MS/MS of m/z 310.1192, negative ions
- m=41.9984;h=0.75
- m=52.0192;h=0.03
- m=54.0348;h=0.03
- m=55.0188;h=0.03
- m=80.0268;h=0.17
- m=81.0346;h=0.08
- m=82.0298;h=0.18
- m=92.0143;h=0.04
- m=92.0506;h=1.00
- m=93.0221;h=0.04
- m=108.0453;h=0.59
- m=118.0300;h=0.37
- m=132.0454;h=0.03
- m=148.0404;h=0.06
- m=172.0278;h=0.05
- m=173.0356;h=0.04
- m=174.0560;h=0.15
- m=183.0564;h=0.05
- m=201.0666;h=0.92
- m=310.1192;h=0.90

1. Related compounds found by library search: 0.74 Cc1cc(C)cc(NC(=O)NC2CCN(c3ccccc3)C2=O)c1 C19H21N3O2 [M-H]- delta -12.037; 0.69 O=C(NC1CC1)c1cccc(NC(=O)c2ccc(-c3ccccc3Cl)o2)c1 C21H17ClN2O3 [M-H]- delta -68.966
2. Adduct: [M-H]-
3. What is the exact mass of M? 311.1270
4. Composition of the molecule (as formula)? C17H17N3O3
5. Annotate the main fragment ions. 201.0666 C11H9N2O2-; 174.0560 C10H8NO2-; 148.0404 C8H6NO2-; 118.0300 C7H4NO-; 108.0453 C6H6NO-; 92.0506 C6H6N-; 82.0298 C4H4NO-; 41.9984 CNO-
6. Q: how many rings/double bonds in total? 11
7. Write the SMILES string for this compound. O=C(Nc1ccc(C(=O)NC2CC2)cc1)c1cccc(=O)n1C
8. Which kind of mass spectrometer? Orbitrap ID-X, MSn scans merged into one pseudo-MS2
9. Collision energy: NCE 20/30/40/60 merged
